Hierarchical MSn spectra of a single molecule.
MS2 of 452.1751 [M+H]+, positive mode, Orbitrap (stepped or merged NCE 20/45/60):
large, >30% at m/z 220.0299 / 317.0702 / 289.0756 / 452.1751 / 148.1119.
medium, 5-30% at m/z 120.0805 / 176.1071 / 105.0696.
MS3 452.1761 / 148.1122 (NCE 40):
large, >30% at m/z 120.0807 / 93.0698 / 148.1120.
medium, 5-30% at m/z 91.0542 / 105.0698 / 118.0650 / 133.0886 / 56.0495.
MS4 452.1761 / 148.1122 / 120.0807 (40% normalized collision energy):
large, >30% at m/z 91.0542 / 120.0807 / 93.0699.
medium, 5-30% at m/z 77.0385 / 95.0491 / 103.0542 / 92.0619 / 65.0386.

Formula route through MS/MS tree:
C23H26N5O3S+, minus C13H12N4O3S gives C10H14N+, minus C2H4 gives C8H10N+
formula: C23H25N5O3S
smiles: c1(OC)cc2c(cc1OC)nc(SCC(=O)N(CC)c1cccc(C)c1)n1nc(C)nc21
